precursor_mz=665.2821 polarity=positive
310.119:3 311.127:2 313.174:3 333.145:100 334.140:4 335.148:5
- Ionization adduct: [2M+H]+
- So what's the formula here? C17H20N2O5
- What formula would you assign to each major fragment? 333.145 C17H21N2O5+
- Instrument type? Bruker timsTOF Pro 2
- CE: 20 eV
- CCS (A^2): 250.1
